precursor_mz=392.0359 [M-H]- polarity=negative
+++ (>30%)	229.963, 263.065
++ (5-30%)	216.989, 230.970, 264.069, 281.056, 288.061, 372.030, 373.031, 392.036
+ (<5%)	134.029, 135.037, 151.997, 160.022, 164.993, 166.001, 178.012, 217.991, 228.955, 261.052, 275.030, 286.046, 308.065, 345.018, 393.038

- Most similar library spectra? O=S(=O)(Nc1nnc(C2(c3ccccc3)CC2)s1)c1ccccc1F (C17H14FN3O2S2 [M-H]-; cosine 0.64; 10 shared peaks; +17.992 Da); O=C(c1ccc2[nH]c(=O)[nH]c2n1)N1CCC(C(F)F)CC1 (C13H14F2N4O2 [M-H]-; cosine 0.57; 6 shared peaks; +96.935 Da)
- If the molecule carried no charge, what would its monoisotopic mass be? 393.0417
- Neutral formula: C17H13F2N3O2S2
- For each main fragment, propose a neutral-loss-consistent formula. 372.030 C17H11FN3O2S2-, 345.018 C16H10FN2O2S2-
- Which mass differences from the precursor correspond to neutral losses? FH (hydrogen fluoride) to 372.030
- What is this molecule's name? 2,6-difluoro-N-[5-(1-phenylcyclopropyl)-1,3,4-thiadiazol-2-yl]benzene-1-sulfonamide
- Write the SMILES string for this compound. O=S(=O)(Nc1nnc(C2(c3ccccc3)CC2)s1)c1c(F)cccc1F
- Instrument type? Bruker timsTOF Pro 2
- Energy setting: 20 eV
- CCS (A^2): 187.3
